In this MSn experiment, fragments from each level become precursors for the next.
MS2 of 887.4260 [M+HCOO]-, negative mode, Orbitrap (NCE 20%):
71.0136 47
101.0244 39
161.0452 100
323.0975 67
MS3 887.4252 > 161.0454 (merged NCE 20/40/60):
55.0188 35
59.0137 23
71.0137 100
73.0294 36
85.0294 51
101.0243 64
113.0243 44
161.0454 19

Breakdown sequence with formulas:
C43H67O19- -(C37H58O14)-> C6H9O5-
- Formula: C42H66O17
- What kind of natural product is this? Terpenoids > Steroids > Cardenolides
- Please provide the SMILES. COC1CC(OC2CCC3(C)C(CCC4C3CCC3(C)C(C5=CC(=O)OC5)CCC43O)C2)OC(C)C1OC1OC(COC2OC(CO)C(O)C(O)C2O)C(O)C(O)C1O
- Library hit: Echujin
